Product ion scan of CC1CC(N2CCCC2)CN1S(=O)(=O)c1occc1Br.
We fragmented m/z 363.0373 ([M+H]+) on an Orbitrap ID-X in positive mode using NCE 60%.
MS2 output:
peakList = [
    (56.049,10,"C3H6N+"),
    (69.045,3),
    (70.065,5,"C4H8N+"),
    (82.065,7,"C5H8N+"),
    (83.060,4),
    (84.081,10,"C5H10N+"),
    (94.065,4,"C6H8N+"),
    (96.081,4,"C6H10N+"),
    (98.096,10,"C6H12N+"),
    (110.096,4,"C7H12N+"),
    (111.092,100,"C6H11N2+"),
    (112.099,24,"C6H12N2+"),
    (116.933,3,"C3H2Br+"),
    (138.128,3,"C9H16N+"),
    (160.923,8),
    (208.890,6,"C4H2BrO3S+")
]
